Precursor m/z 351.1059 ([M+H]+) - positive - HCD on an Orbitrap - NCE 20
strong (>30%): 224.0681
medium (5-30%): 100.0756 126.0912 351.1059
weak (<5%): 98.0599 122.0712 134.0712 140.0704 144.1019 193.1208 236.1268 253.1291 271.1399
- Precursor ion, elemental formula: C11H20N4O7P+
- Which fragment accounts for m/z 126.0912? C7H12NO+
- Neutral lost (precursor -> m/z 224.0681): C4H5N3O2
- What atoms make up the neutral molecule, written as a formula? C11H19N4O7P
- How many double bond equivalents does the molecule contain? 5
- Identify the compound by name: Dextrorotation nimorazole phosphate ester
- Please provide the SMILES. O1CCN(CC(Cn2c([N+](=O)[O-])cnc2C)OP(=O)(O)O)CC1
